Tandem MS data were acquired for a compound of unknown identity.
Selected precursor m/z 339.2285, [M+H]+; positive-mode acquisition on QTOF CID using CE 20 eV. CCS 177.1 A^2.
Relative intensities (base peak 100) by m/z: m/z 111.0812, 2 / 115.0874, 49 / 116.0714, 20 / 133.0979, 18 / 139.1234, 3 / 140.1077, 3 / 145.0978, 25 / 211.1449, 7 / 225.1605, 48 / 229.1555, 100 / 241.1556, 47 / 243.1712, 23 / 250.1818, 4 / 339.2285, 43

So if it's [M+H]+, the molecule itself is 339.2285 - 1.0073 = 338.2212 Da.
Elemental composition C18H30N2O4 (+2.0 ppm, RDBE 5), picked from 24 formulas within 10 ppm.
So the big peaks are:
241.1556 C12H21N2O3+, loss of C6H10O
229.1555 C11H21N2O3+, loss of C7H10O
225.1605 C12H21N2O2+, loss of C6H10O2
145.0978 C6H13N2O2+, loss of C12H18O2
115.0874 C5H11N2O+, loss of C13H20O3
Likely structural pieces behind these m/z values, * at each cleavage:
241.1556 *N1CCN(C(=O)COC)C2(CCOCC2)CC1
The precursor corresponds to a C18H30N2O4 species with structure COCC(=O)N1CCN(C(=O)C2CC(C)C2)CCC12CCOCC2.
